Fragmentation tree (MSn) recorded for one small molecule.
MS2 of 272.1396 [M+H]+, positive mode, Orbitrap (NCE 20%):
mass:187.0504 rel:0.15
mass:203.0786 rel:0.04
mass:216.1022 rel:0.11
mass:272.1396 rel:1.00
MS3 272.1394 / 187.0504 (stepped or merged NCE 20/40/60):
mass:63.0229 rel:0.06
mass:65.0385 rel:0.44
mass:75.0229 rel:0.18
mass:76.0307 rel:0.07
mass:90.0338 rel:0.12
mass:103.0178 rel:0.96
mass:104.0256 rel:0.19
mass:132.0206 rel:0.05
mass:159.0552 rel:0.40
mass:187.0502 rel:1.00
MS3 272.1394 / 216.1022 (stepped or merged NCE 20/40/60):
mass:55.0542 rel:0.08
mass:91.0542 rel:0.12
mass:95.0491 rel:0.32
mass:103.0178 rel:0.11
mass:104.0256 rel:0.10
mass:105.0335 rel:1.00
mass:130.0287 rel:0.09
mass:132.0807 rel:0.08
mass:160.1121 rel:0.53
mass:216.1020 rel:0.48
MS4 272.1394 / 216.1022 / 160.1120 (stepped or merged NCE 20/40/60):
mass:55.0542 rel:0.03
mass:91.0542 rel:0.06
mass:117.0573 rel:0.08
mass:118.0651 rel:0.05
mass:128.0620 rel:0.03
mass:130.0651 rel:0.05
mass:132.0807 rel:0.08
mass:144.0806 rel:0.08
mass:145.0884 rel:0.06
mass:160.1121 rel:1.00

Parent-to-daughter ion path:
C15H18N3O2+, minus C5H11N gives C10H7N2O2+
C15H18N3O2+, minus C2H4N2 gives C13H14NO2+, minus C2O2 gives C11H14N+
Formula	C15H17N3O2
Smiles	Cc1noc(-c2ccc(C(=O)N3CCCCC3)cc2)n1
